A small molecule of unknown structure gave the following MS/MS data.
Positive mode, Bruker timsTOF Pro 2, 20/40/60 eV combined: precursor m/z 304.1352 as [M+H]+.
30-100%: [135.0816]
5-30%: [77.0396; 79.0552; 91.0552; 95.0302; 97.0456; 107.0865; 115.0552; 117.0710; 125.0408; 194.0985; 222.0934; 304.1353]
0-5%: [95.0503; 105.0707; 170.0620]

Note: [M+H]+ assumed; M = 304.1352 - 1.0073 = 303.1279 Da.
Formula: C17H18FNO3, +2.8 ppm, RDBE 9 (one of 34 candidates at 10 ppm).
What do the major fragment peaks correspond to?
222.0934 C12H13FNO2+, loss of C5H6O
194.0985 C11H13FNO+, loss of C6H6O2
125.0408 C7H6FO+, loss of C10H13NO2
97.0456 C6H6F+, loss of C11H13NO3
95.0302 C6H4F+, loss of C11H15NO3
Fragment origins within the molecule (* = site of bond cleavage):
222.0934 *C1CCCN1C(=O)COc1ccccc1F
125.0408 *COc1ccccc1F
97.0456 *c1ccccc1F
95.0302 *c1ccccc1F
Formula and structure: C17H18FNO3; Cc1ccc(C2CCCN2C(=O)COc2ccccc2F)o1
